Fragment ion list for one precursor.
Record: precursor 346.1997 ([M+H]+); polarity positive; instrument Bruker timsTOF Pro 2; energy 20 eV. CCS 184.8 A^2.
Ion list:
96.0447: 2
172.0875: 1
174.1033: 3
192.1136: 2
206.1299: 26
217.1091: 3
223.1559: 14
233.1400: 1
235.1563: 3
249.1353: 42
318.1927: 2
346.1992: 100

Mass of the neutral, [M+H]+ basis: 346.1997 - 1.0073 = 345.1924 Da
Within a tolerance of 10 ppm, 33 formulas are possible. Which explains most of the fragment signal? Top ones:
C13H24FN7O3 -0.1 ppm, 99%
C16H23N7O2 +3.2 ppm, 100%
C20H27NO4 -4.6 ppm, 98%
The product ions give C16H23N7O2 and C13H24FN7O3 the same support; formula: C16H23N7O2 (+3.2 ppm, RDBE 9).
Main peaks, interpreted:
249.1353 C12H17N4O2+, loss of C4H7N3
223.1559 C11H19N4O+, loss of C5H5N3O
217.1091 C11H13N4O+, loss of C5H11N3O
206.1299 C11H16N3O+, loss of C5H8N4O
174.1033 C10H12N3+, loss of C6H12N4O2
Note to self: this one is CCn1nncc1C(=O)NCC1CC(OC)CN1c1cc(C)ncn1, C16H23N7O2.
